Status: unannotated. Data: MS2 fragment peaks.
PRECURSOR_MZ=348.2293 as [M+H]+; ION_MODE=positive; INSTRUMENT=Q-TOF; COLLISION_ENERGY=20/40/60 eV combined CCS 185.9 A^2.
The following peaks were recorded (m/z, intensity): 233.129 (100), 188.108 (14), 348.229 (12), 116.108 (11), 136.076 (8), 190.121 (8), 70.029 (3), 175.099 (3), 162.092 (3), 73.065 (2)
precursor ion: C19H30N3O3+
fragments: 233.129 C13H17N2O2+, 188.108 C12H14NO+, 136.076 C8H10NO+, 116.108 C6H14NO+, 70.029 C3H4NO+
formula: C19H29N3O3
smiles: COc1cccc(N2CCC(CNC(=O)N3CCOC(C)(C)C3)C2)c1
